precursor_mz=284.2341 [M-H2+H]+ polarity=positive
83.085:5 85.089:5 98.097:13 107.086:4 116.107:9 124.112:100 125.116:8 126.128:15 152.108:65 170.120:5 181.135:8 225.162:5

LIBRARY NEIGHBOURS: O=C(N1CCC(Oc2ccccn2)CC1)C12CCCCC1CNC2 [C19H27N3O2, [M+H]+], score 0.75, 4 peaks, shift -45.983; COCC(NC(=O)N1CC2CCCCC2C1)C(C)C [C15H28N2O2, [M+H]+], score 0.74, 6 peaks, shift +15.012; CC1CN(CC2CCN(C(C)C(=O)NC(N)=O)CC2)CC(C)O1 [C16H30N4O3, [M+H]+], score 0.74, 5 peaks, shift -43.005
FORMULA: C15H31N3O2
FRAGMENTS: 181.135 C10H17N2O+; 170.120 C9H16NO2+; 152.108 C9H14NO+; 126.128 C8H16N+; 124.112 C8H14N+; 116.107 C6H14NO+; 98.097 C6H12N+; 85.089 C5H11N+
SMILES: N(C)(C)CC(C)(O)CNC(=O)C(C)N1C(C)CCC1C
INSTRUMENT: Bruker timsTOF Pro 2
COLLISION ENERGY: 40 eV
